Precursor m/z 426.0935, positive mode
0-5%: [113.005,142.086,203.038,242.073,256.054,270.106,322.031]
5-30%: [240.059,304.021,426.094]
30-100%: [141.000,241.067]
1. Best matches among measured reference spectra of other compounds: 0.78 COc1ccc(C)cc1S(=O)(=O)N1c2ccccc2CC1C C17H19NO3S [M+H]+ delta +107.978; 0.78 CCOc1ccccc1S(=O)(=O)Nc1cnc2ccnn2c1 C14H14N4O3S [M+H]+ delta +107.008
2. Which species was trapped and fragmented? [M+H]+
3. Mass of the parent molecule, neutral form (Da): 425.0868
4. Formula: C21H19N3O3S2
5. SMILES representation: CCOc1ccccc1S(=O)(=O)Nc1cccc(-c2nc3cccnc3s2)c1C
6. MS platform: Orbitrap ID-X
7. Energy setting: 30% (normalized)
